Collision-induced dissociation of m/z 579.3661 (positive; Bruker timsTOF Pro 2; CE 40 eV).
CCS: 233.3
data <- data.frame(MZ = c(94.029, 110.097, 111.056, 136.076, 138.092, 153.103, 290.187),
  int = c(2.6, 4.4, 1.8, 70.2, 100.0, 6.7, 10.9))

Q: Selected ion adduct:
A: [2M+H]+
Q: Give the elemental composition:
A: C16H23N3O2
Q: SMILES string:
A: CC(C)n1cccc1C(=O)NC12CCCCC1NC(=O)C2
